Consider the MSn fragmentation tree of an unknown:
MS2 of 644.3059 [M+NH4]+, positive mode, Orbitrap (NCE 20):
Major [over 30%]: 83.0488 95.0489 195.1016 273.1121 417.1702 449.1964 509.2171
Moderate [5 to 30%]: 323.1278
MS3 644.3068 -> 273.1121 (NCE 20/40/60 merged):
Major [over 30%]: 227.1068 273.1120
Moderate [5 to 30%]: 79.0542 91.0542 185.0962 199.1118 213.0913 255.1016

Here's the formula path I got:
C34H46NO11+ -(C18H29NO7)-> C16H17O4+
Formula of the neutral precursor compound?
C34H42O11
Can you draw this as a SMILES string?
O=C(C)OC(C(=O)OC)C1C(C)(C)C(OC(=O)C(C)=CC)C2(O)CC3=C4CC(=O)OC(c5ccoc5)C4(C)CCC3C1(C)C2=O
